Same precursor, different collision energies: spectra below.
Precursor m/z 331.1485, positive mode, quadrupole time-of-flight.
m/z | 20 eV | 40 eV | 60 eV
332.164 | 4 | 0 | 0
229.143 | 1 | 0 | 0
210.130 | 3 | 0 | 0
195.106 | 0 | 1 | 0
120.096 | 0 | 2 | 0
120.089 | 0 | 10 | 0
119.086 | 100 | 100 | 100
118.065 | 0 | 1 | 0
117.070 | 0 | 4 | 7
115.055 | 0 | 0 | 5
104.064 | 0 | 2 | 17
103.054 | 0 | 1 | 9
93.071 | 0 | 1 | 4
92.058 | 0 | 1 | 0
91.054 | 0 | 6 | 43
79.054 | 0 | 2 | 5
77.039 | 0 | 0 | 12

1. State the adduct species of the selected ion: [M+H]+
2. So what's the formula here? C18H22N2O2S
3. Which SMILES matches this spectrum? Cc1ccc(CNc2cccc(S(=O)(=O)NC3CC3)c2)cc1C
